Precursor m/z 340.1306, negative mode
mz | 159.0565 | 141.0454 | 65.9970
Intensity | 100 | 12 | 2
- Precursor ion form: [M-H]-
- Deduce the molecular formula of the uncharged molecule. C18H19N3O4
- Give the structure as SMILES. COC(=O)c1oc(CN(C)Cc2nc3ccccc3c(=O)[nH]2)cc1C
- Instrument: Bruker timsTOF Pro 2
- Energy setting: 40 eV
- Collision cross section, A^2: 188.9
